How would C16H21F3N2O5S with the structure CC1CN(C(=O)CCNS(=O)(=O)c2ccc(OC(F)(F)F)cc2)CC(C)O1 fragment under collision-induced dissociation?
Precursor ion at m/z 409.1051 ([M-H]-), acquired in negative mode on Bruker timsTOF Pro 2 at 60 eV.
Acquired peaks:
84.9907 100 "CF3O-" / 90.0348 5 / 98.0608 4 "C5H8NO-" / 110.0402 8 / 161.0215 13 "C7H4F3O-" / 176.0334 6 / 224.9829 11 / 239.9952 51 "C7H5F3NO3S-"
